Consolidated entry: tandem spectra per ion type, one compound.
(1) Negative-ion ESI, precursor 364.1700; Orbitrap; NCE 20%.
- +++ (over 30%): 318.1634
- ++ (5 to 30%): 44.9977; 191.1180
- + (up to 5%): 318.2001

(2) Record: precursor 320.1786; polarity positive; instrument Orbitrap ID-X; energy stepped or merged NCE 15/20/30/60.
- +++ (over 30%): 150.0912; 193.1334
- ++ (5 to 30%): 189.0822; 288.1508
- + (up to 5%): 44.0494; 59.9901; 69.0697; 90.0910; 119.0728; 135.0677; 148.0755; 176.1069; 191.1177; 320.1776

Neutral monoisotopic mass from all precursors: 319.1718 from 364.1700 as [M+HCOO]-; 319.1713 from 320.1786 as [M+H]+.
{"formula": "C17H25N3OS", "fragments": "from the [M+HCOO]- precursor, 318.1634 C17H24N3OS-; 191.1180 C11H15N2O-", "name": "N-cyclopentyl-4-(3-methoxyphenyl)piperazine-1-carbothioamide", "smiles": "COc1cccc(N2CCN(C(=S)NC3CCCC3)CC2)c1"}
